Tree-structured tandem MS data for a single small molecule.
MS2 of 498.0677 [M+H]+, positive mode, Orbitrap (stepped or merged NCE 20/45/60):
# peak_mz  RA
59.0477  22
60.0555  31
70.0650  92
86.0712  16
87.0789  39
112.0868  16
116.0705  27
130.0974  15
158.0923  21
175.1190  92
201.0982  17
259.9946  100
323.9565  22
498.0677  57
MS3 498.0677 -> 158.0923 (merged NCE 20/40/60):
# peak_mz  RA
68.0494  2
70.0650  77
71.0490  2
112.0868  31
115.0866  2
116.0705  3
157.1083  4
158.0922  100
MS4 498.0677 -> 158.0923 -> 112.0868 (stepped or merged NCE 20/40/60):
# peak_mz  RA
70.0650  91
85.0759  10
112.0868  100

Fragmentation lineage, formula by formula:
C17H20N7O5S3+ -(C11H8N4O3S3)-> C6H12N3O2+ -(CH2O2)-> C5H10N3+
Q: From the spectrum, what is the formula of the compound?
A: C17H19N7O5S3
Q: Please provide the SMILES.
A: NC(N)=NCCCC(NC(=O)c1sccc1NS(=O)(=O)c1cccc2nsnc12)C(=O)O
